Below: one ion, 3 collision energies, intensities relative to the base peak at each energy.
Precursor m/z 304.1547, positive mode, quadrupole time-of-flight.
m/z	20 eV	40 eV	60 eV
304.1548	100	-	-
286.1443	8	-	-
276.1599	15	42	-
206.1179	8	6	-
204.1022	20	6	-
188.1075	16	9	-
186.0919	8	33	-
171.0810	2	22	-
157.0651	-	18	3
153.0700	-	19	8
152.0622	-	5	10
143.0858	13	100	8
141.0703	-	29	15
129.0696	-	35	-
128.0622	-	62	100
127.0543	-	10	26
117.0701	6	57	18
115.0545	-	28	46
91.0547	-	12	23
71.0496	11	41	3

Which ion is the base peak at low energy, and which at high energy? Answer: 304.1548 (C17H22NO4+) and 128.0622 (C10H8+), respectively.
adduct: [M+H]+
fragments: 276.1599 C16H22NO3+, 204.1022 C12H14NO2+, 188.1075 C12H14NO+, 186.0919 C12H12NO+, 171.0810 C12H11O+, 157.0651 C11H9O+, 153.0700 C12H9+, 143.0858 C11H11+
formula: C17H21NO4
smiles: COC1(C(=O)N2CCC(c3ccccc3C(=O)O)CC2)CC1
name: 2-[1-(1-methoxycyclopropanecarbonyl)piperidin-4-yl]benzoic acid
